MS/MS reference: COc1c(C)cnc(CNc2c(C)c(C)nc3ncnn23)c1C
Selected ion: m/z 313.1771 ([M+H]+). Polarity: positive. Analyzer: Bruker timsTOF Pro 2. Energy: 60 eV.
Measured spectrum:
# Dominant
77.039 / 91.055 [C7H7+] / 93.070 / 120.081 [C8H10N+]
# Intermediate
65.039 / 79.054 / 94.042 / 136.076 [C8H10NO+] / 150.092 [C9H12NO+]
# Minor
66.047 / 80.050 / 106.065 [C7H8N+] / 108.081 [C7H10N+] / 118.066 [C8H8N+] / 122.097 [C8H12N+] / 135.069
Ion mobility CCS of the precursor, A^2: 176.4
